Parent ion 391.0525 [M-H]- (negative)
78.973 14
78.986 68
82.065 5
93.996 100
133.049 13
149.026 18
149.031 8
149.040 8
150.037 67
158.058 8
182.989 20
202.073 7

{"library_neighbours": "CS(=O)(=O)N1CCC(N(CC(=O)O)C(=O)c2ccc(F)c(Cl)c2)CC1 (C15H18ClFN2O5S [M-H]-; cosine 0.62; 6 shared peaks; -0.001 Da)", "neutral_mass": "392.0609", "candidate_formulas": "C11H11ClF6N6O (+2.7 ppm), C15H18ClFN2O5S (-2.9 ppm), C11H20Cl2FN4O4P (+3.7 ppm), C19H7F3N6O (-9.1 ppm); 222 CHNOPSFCl formulas within 10 ppm", "formula": "C15H18ClFN2O5S", "fragments": "150.037 C8H5FNO-; 93.996 CH4NO2S-; 82.065 C5H8N-; 78.986 CH3O2S-; 78.973 HNO2S-", "smiles": "CS(=O)(=O)N1CCC(N(CC(=O)O)C(=O)c2ccc(F)cc2Cl)CC1", "instrument": "Bruker timsTOF Pro 2", "collision_energy": "60 eV", "ccs": "182.9"}
